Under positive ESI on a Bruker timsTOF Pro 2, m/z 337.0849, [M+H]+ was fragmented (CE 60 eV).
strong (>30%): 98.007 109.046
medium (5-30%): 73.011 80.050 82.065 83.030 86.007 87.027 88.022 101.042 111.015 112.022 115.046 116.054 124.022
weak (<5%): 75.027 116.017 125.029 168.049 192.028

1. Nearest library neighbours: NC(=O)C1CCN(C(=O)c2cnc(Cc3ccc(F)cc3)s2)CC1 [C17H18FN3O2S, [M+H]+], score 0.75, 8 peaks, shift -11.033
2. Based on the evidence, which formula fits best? C16H17FN2OS2
3. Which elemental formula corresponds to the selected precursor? C16H18FN2OS2+
4. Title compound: 4-{2-[(4-fluorophenyl)methyl]-1,3-thiazole-5-carbonyl}-1,4-thiazepane
5. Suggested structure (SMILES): O=C(c1cnc(Cc2ccc(F)cc2)s1)N1CCCSCC1
